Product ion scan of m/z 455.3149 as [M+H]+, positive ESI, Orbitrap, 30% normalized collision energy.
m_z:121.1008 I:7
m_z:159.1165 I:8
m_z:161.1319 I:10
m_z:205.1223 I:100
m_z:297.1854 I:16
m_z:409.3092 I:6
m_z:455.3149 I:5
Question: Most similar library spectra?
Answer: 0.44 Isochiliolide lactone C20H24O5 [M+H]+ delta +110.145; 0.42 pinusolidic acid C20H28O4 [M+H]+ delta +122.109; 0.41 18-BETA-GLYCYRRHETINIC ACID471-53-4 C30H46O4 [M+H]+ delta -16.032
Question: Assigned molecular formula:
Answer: C29H42O4
Question: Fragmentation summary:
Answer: 409.3092 C28H41O2+, 297.1854 C20H25O2+, 205.1223 C13H17O2+, 161.1319 C12H17+, 159.1165 C12H15+, 121.1008 C9H13+
Question: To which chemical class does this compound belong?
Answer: Steroids and steroid derivatives
Question: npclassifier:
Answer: Terpenoids > Steroids
Question: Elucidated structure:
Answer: C=C(CCC(C)C1CCC2C3=C(C(=O)CC21C)C1(C)CCC(=O)C(C)C1CC3)C(C)C(=O)O
Question: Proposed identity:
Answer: Antcin A
Question: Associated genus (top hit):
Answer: Taiwanofungus
